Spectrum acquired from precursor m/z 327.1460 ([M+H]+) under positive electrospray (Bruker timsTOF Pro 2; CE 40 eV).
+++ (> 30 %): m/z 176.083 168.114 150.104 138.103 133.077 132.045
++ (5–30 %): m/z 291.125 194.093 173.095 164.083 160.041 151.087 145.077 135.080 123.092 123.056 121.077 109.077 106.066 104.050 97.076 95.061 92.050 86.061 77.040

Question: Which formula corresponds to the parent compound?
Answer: C17H18N4O3
Question: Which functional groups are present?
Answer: amide, benzene ring, pyrazole
Question: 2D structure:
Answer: Cn1nccc1C1OCCC1NC(=O)Cc1noc2ccccc12
